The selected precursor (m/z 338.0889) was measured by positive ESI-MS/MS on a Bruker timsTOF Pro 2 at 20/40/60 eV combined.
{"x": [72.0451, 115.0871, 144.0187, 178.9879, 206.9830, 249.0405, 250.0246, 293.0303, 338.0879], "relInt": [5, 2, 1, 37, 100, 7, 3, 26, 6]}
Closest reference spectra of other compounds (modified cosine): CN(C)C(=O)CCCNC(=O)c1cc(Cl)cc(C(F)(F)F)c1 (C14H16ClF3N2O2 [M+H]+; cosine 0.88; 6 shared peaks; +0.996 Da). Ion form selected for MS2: [M+H]+. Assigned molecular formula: C13H15ClF3N3O2. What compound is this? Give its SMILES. CN(C)C(=O)NCCNC(=O)c1cc(Cl)cc(C(F)(F)F)c1. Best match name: 3-chloro-N-{2-[(dimethylcarbamoyl)amino]ethyl}-5-(trifluoromethyl)benzamide.
